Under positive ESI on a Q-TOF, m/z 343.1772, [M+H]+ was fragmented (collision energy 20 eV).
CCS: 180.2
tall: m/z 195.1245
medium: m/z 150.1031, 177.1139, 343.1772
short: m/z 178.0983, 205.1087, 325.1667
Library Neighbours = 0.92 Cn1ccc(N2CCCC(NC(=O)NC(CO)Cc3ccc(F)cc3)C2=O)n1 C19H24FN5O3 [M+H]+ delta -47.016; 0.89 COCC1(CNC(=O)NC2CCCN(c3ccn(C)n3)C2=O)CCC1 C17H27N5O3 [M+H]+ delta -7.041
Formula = C18H22N4O3
Groups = amide, lactam, alcohol, benzene ring, pyrazole
Smiles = Cn1ccc(N2CCCC(NC(=O)C(O)Cc3ccccc3)C2=O)n1
